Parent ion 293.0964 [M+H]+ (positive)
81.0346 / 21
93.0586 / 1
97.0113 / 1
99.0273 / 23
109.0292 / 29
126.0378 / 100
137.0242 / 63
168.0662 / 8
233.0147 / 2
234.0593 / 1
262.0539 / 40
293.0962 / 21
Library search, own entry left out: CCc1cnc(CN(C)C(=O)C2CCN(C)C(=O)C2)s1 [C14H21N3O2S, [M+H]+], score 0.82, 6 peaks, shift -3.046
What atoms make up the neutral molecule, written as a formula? C14H16N2O3S
Main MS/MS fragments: 262.0539 C13H12NO3S+; 168.0662 C8H10NO3+; 137.0242 C7H5O3+; 126.0378 C6H8NS+; 109.0292 C6H5O2+; 81.0346 C5H5O+
Characteristic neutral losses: CH5N (methylamine) to 262.0539
Report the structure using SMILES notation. CCc1cnc(CN(C)C(=O)c2cc(O)cc(O)c2)s1
Instrument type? Bruker timsTOF Pro 2
Which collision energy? 20/40/60 eV combined
Collision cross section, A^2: 171.5
